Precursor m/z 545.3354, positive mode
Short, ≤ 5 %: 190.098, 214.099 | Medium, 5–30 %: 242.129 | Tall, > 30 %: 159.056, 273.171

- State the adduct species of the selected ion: [2M+H]+
- Which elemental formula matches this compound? C15H20N4O
- What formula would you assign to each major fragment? 273.171 C15H21N4O+, 242.129 C14H16N3O+, 159.056 C9H7N2O+
- Structure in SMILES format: Cc1cn2ccc(C(=O)N(C)C3(CN)CCC3)cc2n1
- Give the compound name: N-[1-(aminomethyl)cyclobutyl]-N,2-dimethylimidazo[1,2-a]pyridine-7-carboxamide
- Instrument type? Bruker timsTOF Pro 2
- Collision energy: 20/40/60 eV combined
- CCS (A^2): 232.8
